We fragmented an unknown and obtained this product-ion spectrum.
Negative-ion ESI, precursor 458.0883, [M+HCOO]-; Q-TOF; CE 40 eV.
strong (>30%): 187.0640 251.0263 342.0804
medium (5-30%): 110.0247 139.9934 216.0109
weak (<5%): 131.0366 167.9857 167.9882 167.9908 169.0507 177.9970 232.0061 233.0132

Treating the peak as [M+HCOO]- leaves a neutral of 458.0883 - 44.9982 = 413.0901 Da.
Mass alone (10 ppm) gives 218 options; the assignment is C19H18F3NO4S, error -1.9 ppm, RDBE 10.
Fragment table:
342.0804 C18H16NO4S-, loss of C2H3F3O2
251.0263 C11H9NO4S-, loss of C9H10F3O2
167.9882 C7H4O3S-, loss of C13H15F3NO3
139.9934 C6H4O2S-, loss of C14H15F3NO4
110.0247 C5H4NO2-, loss of C15H15F3O4S
Bond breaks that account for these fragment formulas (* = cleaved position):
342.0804 *C1(O)CCN(C(=O)c2cccc(S(=O)(=O)Cc3ccccc3)c2)C1
251.0263 *C1(O)CCN(C(=O)c2cccc(S(*)(=O)=O)c2)C1
167.9882 *C(=O)c1cccc(S(*)(=O)=O)c1
139.9934 *c1cccc(S(*)(=O)=O)c1
Structure: O=C(c1cccc(S(=O)(=O)Cc2ccccc2)c1)N1CCC(O)(C(F)(F)F)C1 (C19H18F3NO4S).
